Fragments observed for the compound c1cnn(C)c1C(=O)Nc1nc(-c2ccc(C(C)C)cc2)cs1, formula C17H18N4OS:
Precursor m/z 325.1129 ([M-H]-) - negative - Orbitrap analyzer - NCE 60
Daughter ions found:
intense: m/z 149.0460
moderate: m/z 309.0808 [C16H13N4OS-] / 216.0717 [C12H12N2S-] / 175.0578 / 81.0452 [C4H5N2-] / 54.0343
faint: m/z 243.0591 [C13H11N2OS-]
